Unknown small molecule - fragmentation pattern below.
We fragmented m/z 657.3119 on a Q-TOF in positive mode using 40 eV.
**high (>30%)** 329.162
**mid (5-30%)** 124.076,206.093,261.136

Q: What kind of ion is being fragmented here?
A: [2M+H]+
Q: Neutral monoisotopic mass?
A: 328.1535
Q: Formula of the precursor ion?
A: C34H41N8O6+
Q: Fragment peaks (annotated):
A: 329.162 C17H21N4O3+, 261.136 C13H17N4O2+, 206.093 C10H12N3O2+, 124.076 C7H10NO+
Q: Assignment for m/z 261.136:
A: C13H17N4O2+
Q: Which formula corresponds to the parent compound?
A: C17H20N4O3
Q: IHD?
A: 10
Q: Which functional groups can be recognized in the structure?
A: amide, lactam, pyridine
Q: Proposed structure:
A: O=C(NC1CC(=O)N(C2CC2)C1)c1ccnc(NC(=O)C2CC2)c1
